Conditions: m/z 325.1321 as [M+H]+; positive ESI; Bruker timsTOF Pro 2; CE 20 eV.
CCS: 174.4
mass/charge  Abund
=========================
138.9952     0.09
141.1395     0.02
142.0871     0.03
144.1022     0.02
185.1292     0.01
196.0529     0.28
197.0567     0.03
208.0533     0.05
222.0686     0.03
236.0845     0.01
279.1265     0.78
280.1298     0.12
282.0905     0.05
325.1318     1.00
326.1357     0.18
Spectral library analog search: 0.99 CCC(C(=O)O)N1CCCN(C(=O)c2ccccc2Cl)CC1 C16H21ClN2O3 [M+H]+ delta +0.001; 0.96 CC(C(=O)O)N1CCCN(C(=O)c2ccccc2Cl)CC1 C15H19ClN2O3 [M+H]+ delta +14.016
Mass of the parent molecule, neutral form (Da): 324.1241
Possible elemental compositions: C16H21ClN2O3 (+2.3 ppm), C12H19F3N4OS (+5.1 ppm), C10H16N10OS (+5.9 ppm); 49 CHNOPSFCl formulas within 10 ppm
Which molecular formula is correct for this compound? C16H21ClN2O3
Which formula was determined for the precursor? C16H22ClN2O3+
Assign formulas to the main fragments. 282.0905 C14H17ClNO3+; 279.1265 C15H20ClN2O+; 222.0686 C12H13ClNO+; 208.0533 C11H11ClNO+; 196.0529 C10H11ClNO+; 138.9952 C7H4ClO+
Name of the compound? 2-[4-(3-chlorobenzoyl)-1,4-diazepan-1-yl]butanoic acid
Molecular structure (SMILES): CCC(C(=O)O)N1CCCN(C(=O)c2cccc(Cl)c2)CC1
